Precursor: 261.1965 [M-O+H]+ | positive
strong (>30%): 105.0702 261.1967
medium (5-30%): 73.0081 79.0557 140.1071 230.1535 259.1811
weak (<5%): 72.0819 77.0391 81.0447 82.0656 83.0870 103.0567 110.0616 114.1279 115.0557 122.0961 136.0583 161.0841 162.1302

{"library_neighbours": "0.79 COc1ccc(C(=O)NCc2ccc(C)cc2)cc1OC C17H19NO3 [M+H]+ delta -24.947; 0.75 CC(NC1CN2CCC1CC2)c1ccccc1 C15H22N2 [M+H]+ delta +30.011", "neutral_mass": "276.1838", "formula": "C16H24N2O2", "smiles": "CNC(=O)C1CN(CCCCc2ccccc2)CCO1", "instrument": "Bruker timsTOF Pro 2", "collision_energy": "stepped 20/40/60 eV", "ccs": "162.7"}
